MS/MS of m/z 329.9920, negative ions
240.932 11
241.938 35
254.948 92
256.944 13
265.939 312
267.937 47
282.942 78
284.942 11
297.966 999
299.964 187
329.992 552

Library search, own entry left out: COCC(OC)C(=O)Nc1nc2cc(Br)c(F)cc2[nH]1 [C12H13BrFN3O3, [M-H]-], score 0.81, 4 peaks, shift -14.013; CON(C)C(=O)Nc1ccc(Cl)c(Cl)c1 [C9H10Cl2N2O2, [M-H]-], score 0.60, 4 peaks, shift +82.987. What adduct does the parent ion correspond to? [M-H]-. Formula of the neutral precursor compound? C11H14BrN3O2S. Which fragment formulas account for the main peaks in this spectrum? 297.966 C10H9BrN3OS-; 265.939 C9H5BrN3S-; 241.938 C7H5BrN3S-. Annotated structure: COC(CSc1nc2cc(Br)c(C)nc2[nH]1)OC. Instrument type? Bruker timsTOF Pro 2. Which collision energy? 20 eV. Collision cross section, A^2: 166.8.
